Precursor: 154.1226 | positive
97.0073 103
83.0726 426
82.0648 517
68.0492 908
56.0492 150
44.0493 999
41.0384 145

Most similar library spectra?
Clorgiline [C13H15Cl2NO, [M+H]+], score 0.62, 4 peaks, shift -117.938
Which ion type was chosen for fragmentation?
[M+H-H2O]+
Which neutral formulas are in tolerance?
C9H17NO2 (-0.2 ppm)
Deduce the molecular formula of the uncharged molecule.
C9H17NO2
Total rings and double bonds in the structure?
2
Putative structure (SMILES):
CC(C)(C(=O)O)C1CCCNC1
Instrument:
Orbitrap ID-X
Collision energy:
NCE 60
